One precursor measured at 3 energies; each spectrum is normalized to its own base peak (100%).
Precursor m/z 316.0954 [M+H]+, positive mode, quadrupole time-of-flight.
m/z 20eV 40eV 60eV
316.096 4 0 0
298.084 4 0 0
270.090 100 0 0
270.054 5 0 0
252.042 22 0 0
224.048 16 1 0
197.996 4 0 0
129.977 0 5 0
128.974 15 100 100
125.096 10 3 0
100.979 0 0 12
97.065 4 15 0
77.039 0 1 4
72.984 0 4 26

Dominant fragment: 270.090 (C13H17ClNO3+) at low energy, 128.974 (C5H2ClO2+) at high energy.
Assigned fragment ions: 270.090 C13H17ClNO3+; 252.042 C12H11ClNO3+; 224.048 C11H11ClNO2+; 128.974 C5H2ClO2+; 100.979 C4H2ClO+; 97.065 C6H9O+; 72.984 C3H2Cl+
State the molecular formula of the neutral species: C14H18ClNO5
What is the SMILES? CCOC1CC(NC(=O)c2ccc(Cl)o2)(C(=O)O)C1(C)C
